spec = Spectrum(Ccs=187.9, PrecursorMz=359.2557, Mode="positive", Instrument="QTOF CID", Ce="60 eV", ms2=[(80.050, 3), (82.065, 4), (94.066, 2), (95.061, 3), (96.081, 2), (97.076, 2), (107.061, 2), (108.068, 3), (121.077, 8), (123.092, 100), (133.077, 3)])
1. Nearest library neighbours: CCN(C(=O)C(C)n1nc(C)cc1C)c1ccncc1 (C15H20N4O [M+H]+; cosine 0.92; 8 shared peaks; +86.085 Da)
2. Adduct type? [M+H]+
3. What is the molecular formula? C19H30N6O
4. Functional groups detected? lactam; secondary amine; pyrazole
5. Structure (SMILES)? CCN1C(=O)CCC(CNC(C)c2cc(C)n(C)n2)C1c1cnn(C)c1
